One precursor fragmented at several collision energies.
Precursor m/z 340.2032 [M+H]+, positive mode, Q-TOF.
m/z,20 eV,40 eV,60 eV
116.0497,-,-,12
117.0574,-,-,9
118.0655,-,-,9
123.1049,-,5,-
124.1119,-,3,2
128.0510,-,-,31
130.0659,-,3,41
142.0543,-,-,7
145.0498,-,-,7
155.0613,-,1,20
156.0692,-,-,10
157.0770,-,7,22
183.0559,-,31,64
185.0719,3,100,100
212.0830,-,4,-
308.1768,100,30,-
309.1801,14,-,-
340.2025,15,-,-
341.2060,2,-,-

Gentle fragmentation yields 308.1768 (C19H22N3O+) as the main ion, while stronger fragmentation makes 185.0719 (C11H9N2O+) the main ion.
- Which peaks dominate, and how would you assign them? 308.1768 C19H22N3O+, 185.0719 C11H9N2O+, 183.0559 C11H7N2O+, 157.0770 C10H9N2+, 155.0613 C10H7N2+, 128.0510 C9H6N+
- Write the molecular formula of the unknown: C20H25N3O2
- Deduced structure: COCc1c(C(=O)N2CCCC3CCCC32)cnn1-c1ccccc1
- Which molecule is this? 5-(methoxymethyl)-4-{octahydro-1H-cyclopenta[b]pyridine-1-carbonyl}-1-phenyl-1H-pyrazole
